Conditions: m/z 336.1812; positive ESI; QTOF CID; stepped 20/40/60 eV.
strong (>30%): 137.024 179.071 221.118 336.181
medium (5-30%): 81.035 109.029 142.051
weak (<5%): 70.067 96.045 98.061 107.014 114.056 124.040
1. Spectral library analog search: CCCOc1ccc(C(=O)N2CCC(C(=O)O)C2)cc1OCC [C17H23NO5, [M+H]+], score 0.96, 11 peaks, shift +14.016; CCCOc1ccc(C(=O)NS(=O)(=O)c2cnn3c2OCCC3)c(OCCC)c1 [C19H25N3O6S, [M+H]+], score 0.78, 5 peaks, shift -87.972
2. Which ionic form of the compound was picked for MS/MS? [M+H]+
3. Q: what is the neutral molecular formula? C18H25NO5
4. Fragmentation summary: 221.118 C13H17O3+, 179.071 C10H11O3+, 109.029 C6H5O2+
5. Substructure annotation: carboxylic acid, amide, benzene ring, pyrrolidine
6. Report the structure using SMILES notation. CCCOc1ccc(C(=O)N2CCC(C(=O)O)C2)cc1OCCC
7. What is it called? 1-(3,4-dipropoxybenzoyl)pyrrolidine-3-carboxylic acid
